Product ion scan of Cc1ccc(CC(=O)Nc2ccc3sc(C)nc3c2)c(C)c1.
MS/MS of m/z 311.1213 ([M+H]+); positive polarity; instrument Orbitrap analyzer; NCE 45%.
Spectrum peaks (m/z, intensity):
strong (>30%): 165.048 119.085
medium (5-30%): 311.121 191.027 124.021
weak (<5%): 166.032 164.040
